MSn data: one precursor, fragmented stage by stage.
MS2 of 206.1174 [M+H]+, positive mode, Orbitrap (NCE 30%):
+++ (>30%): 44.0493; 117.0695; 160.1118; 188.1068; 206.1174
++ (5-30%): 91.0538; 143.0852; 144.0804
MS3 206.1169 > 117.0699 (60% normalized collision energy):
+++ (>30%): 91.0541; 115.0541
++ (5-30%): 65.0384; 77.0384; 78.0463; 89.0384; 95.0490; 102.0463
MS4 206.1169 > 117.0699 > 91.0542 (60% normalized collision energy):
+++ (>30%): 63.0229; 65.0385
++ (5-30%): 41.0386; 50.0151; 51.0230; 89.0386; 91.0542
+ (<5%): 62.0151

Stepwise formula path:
C12H16NO2+ -(C3H7NO2)-> C9H9+ -(C2H2)-> C7H7+
Question: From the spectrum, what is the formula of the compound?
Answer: C12H15NO2
Question: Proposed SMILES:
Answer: O=C(O)C1CNCC(c2ccccc2)C1
